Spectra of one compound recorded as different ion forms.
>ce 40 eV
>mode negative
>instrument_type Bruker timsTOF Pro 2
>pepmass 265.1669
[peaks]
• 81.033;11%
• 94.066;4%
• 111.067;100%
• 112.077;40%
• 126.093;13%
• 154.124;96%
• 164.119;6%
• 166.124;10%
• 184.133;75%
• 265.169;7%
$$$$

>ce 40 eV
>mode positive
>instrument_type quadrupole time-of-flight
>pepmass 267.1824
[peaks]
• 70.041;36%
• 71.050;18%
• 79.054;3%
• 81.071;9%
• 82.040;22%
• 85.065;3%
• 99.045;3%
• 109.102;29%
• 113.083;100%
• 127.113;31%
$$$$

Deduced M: 266.1742 from 265.1669 as [M-H]-, 266.1751 from 267.1824 as [M+H]+.
FORMULA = C13H22N4O2
FRAGMENTS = from the [M-H]- precursor, 184.133 C10H18NO2-, 154.124 C9H16NO-, 126.093 C7H12NO-, 112.077 C6H10NO-, 111.067 C4H7N4-
SMILES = CC(C)C1OCCCC1C(=O)N(C)Cc1nnc[nH]1
NAME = N-methyl-2-(propan-2-yl)-N-[(4H-1,2,4-triazol-3-yl)methyl]oxane-3-carboxamide
